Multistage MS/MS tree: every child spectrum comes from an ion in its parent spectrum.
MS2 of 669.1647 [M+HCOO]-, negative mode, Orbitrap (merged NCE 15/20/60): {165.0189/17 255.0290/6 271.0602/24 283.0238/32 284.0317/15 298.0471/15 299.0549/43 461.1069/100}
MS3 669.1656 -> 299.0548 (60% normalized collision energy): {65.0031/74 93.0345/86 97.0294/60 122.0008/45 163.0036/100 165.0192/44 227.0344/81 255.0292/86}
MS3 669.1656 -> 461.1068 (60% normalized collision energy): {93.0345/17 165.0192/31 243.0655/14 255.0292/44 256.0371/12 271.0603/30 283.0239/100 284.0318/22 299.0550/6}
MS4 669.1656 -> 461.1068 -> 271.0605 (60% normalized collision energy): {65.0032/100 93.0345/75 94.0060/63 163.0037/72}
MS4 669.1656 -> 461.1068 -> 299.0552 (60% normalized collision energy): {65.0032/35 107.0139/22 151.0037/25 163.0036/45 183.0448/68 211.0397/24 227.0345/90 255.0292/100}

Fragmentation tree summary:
C29H33O18- -(C13H22O12)-> C16H11O6-
C29H33O18- -(C7H12O7)-> C22H21O11- -(C7H10O6)-> C15H11O5-
C29H33O18- -(C7H12O7)-> C22H21O11- -(C6H10O5)-> C16H11O6-
Which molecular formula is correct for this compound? C28H32O16. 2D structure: COc1cc(O)c2c(=O)c(OC3OC(CO)C(O)C(O)C3O)c(-c3ccc(OC4OC(CO)C(O)C(O)C4O)cc3)oc2c1. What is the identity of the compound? Complanatuside. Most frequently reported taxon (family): Fabaceae.
